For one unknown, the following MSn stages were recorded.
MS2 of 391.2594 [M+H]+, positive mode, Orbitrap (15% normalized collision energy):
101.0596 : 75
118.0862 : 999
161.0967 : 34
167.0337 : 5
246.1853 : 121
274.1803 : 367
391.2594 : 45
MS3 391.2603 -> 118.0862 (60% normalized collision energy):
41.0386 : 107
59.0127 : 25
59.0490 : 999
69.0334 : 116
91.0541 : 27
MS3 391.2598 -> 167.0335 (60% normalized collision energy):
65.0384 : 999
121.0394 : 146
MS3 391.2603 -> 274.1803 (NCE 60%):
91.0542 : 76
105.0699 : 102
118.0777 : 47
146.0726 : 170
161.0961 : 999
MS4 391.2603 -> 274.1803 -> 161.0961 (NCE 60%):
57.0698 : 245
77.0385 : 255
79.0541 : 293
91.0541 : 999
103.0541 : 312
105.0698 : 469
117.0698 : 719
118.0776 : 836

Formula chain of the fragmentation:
C22H35N2O4+ -(C17H23NO2)-> C5H12NO2+
C22H35N2O4+ -(C5H11NO2)-> C17H24NO2+ -(C6H11NO)-> C11H13O+
formula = C22H34N2O4
smiles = c1(C(C)(C)C)ccc(C(=O)NC(CC(C)C)C(=O)NCCCC(=O)OC)cc1
